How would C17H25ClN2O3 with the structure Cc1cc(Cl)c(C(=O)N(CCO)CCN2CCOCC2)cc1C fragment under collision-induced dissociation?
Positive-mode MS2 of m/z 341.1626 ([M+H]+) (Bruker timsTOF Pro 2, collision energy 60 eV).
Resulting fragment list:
S [> 30 %]: 139.0315; 167.0266. M [5–30 %]: 77.0387; 103.0548; 210.0686.
Collision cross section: 178.8
